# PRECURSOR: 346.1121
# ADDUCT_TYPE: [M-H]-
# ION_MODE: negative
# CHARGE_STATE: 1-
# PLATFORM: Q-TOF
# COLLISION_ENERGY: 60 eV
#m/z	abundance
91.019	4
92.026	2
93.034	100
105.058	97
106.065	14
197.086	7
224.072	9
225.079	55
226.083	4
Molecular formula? C18H21NO4S. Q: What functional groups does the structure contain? amide; sulfone; phenol; benzene ring. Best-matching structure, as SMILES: CC(C)(C)S(=O)(=O)Cc1cccc(NC(=O)c2ccccc2O)c1.
